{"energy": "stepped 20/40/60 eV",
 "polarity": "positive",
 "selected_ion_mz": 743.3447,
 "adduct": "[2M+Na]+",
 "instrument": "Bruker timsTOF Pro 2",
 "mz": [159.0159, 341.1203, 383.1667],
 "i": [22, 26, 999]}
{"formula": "C16H23F3N4O2", "groups": "tertiary amine; urea; pyridine; piperazine; trifluoromethyl", "smiles": "CC(C)Oc1ncccc1NC(=O)N1CCN(C(C)C(F)(F)F)CC1"}
